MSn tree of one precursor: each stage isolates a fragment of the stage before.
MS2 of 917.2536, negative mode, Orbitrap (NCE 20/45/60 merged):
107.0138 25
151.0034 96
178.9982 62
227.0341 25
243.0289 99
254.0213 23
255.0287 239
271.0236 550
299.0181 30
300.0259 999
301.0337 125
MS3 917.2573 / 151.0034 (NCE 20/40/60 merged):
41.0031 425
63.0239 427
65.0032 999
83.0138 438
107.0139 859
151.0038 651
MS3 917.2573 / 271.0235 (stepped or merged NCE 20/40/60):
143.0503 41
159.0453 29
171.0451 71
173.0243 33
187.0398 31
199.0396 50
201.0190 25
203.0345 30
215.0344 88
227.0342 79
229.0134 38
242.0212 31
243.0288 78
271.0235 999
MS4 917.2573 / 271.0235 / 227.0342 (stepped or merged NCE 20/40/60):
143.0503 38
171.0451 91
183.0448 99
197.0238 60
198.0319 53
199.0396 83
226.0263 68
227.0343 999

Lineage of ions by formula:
C39H49O25-, minus C25H42O19 gives C14H7O6-, minus CO2 gives C13H7O4-
Ion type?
[M-H]-
Empirical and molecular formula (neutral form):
C39H50O25
Superclass/class:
Flavonoids / Flavonoid glycosides
Annotated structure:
CC1OC(OCC2OC(Oc3c(-c4ccc(O)c(O)c4)oc4cc(O)cc(O)c4c3=O)C(OC3OC(C)C(O)C(OC4OC(CO)C(O)C(O)C4O)C3O)C(O)C2O)C(O)C(O)C1O
